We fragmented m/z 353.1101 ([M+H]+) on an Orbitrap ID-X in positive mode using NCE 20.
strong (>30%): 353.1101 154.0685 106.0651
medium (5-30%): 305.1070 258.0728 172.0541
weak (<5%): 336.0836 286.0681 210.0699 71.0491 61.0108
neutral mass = 352.1028
formula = C15H20N4O2S2
rdbe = 8
groups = amide; thioether
smiles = CSCCC(C(=O)Nc1nnc(C2CCCO2)s1)n1cccc1
